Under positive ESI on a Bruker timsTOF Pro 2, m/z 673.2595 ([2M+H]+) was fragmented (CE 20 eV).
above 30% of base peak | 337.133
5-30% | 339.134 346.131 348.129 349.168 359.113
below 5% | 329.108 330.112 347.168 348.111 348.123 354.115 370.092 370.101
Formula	C15H20N4O3S
Precursor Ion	C30H41N8O6S2+
Rdbe	8
